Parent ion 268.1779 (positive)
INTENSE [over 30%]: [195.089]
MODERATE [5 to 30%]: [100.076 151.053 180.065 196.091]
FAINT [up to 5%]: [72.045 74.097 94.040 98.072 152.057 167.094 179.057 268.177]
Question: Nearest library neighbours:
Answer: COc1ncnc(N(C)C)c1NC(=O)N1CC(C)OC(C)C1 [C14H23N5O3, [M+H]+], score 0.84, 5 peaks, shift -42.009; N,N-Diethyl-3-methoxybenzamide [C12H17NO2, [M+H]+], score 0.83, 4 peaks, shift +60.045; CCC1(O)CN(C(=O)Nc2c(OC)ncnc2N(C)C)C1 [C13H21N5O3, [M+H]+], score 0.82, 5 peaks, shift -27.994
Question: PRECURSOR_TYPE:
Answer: [M+H]+
Question: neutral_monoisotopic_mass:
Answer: 267.1695
Question: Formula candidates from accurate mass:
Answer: C9H22FN5O3 (-0.2 ppm), C11H26ClN3O2 (-2.7 ppm), C12H21N5O2 (+4.1 ppm), C9H25N5O2S (-8.5 ppm), C7H19F2N9 (-9.4 ppm); 8 CHNOPSFCl formulas within 10 ppm
Question: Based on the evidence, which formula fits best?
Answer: C12H21N5O2
Question: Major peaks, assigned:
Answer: 195.089 C8H11N4O2+; 180.065 C7H8N4O2+; 100.076 C5H10NO+
Question: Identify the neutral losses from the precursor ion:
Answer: C4H11N (diethylamine) to 195.089
Question: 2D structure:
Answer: CCN(CC)C(=O)Nc1c(OC)ncnc1N(C)C
Question: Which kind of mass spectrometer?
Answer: Bruker timsTOF Pro 2
Question: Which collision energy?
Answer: 20/40/60 eV combined
Question: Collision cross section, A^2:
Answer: 160.3
